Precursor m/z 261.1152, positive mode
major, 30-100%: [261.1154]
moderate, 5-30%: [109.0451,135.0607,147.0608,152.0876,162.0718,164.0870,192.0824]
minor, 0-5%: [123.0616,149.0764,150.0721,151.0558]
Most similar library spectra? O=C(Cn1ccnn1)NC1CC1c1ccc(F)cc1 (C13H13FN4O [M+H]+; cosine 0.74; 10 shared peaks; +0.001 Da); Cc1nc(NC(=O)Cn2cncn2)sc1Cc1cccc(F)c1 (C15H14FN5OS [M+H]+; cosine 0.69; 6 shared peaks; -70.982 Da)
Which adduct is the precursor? [M+H]+
Formula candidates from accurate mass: C13H13FN4O (+2.2 ppm), C12H18ClFN2O (-4.8 ppm), C12H17FO5 (+7.4 ppm); 19 CHNOPSFCl formulas within 10 ppm
Which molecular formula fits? C13H13FN4O
For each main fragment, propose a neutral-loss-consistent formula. 192.0824 C11H11FNO+; 164.0870 C10H11FN+; 152.0876 C9H11FN+; 135.0607 C9H8F+; 109.0451 C7H6F+
Which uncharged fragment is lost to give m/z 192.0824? C2H3N3
Which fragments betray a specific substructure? 109.0451 = fluorobenzyl
In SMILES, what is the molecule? O=C(Cn1ccnn1)NC1(c2cccc(F)c2)CC1
Instrument: Bruker timsTOF Pro 2
CE: 20 eV
CCS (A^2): 162.8
